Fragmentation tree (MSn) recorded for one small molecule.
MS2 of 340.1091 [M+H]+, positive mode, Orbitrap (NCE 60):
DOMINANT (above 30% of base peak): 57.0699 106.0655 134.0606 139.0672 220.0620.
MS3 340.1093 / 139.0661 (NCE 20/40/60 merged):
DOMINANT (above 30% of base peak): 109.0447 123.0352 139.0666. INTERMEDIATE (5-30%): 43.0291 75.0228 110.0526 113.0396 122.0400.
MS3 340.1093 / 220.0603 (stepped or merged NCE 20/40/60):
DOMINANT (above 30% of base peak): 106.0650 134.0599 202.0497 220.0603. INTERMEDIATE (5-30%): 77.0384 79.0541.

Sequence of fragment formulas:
C18H15FN3O3+, minus C11H7NO3 gives C7H8FN2+
1. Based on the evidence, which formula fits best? C18H14FN3O3
2. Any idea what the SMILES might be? Cn1c(=O)c(C(=O)NN=Cc2cccc(F)c2)c(O)c2ccccc21
